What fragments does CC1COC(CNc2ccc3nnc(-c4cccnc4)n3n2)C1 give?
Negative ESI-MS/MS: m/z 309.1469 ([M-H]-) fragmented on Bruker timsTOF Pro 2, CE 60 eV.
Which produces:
196.064=100 / 184.063=3 / 169.053=10 / 168.061=9 / 168.056=19 / 141.047=39 / 117.046=49 / 91.029=3
Collision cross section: 176.2
